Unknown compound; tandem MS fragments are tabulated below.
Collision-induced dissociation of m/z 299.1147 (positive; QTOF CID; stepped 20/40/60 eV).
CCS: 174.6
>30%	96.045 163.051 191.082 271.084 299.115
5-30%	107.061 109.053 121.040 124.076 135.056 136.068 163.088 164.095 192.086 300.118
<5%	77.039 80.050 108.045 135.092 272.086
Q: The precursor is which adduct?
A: [M+H]+
Q: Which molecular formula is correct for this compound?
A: C15H14N4O3
Q: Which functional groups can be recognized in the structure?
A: furan, pyrimidine
Q: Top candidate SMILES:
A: O=c1cc(C2CCC2)ncn1Cc1nc(-c2ccco2)no1
